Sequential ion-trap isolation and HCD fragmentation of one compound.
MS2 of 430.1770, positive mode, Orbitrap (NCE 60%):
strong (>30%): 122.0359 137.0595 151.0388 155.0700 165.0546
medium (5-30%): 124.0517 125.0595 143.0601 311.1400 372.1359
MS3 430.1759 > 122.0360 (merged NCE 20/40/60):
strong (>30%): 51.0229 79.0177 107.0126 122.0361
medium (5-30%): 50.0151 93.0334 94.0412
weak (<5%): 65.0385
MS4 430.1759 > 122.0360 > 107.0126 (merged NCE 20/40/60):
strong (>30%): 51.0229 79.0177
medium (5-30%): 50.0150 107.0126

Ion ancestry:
C25H24N3O4+ -(C18H18N3O2)-> C7H6O2+ -(CH3)-> C6H3O2+
Adduct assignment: [M+H]+. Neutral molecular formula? C25H23N3O4. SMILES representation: COc1cc(OC)cc(C(=O)Nc2ccc(-n3c(C)nc4ccccc4c3=O)cc2C)c1.
